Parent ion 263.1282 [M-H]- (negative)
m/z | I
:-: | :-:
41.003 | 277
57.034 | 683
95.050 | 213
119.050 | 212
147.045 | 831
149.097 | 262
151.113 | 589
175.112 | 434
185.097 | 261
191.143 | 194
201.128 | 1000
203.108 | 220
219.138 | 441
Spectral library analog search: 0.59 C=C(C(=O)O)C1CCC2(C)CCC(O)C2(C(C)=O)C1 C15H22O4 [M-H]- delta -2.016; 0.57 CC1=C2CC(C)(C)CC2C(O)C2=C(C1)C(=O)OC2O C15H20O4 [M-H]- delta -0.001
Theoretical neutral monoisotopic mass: 264.1362
Chemical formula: C15H20O4
Structure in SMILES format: CC1=C2CC3OC3(C)CCC3OC3(C)CC2OC1=O
Detected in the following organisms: Vepris unifoliolata, Smyrnium olusatrum
MS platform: Orbitrap ID-X
Energy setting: 60% (normalized)
